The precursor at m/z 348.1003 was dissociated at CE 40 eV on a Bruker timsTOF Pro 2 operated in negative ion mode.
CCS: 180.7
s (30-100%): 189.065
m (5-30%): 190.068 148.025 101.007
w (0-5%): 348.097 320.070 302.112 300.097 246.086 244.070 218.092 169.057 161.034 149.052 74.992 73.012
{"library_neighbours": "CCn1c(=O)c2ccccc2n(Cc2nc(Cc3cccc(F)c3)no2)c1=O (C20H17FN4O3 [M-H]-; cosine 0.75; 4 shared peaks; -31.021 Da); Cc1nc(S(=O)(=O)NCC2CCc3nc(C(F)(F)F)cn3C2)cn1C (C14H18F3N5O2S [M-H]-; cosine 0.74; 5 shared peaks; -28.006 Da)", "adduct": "[M-H]-", "neutral_mass": "349.1072", "formula": "C14H18F3N3O2S", "groups": "amide, alcohol, thioether, imidazole, trifluoromethyl", "smiles": "FC(F)(F)c1cn2c(n1)CCC(CNC(=O)C1(O)CCSC1)C2"}
